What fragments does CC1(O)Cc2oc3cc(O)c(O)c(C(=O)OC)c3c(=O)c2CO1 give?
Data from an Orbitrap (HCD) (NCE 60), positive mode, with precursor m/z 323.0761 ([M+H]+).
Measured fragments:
(118.042, 2)
(132.021, 5) C8H4O2+
(146.036, 3) C9H6O2+
(161.024, 6) C9H5O3+
(161.060, 4) C10H9O2+
(174.032, 18) C10H6O3+
(178.027, 3) C9H6O4+
(202.026, 18) C11H6O4+
(215.035, 6) C12H7O4+
(217.050, 6) C12H9O4+
(220.037, 3) C11H8O5+
(230.021, 100) C12H6O5+
(245.045, 48) C13H9O5+
